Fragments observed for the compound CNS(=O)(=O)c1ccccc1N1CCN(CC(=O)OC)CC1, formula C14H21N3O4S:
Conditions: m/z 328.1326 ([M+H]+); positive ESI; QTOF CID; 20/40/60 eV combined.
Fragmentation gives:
109.0110 23
116.0706 16 C5H10NO2+
117.0576 16 C8H7N+
131.0665 17
132.0792 16 C9H10N+
136.0219 31 C7H6NS+
144.0693 19
145.0760 34
148.0218 19 C8H6NS+
150.0375 32 C8H8NS+
160.0995 30 C10H12N2+
162.0377 31 C9H8NS+
178.0325 40 C9H8NOS+
189.0479 17 C10H9N2S+
224.0618 18 C10H12N2O2S+
231.1132 18 C13H15N2O2+
279.0804 36 C13H15N2O3S+
297.0908 32 C13H17N2O4S+
328.1333 100 C14H22N3O4S+
Ion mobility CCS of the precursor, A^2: 169.5
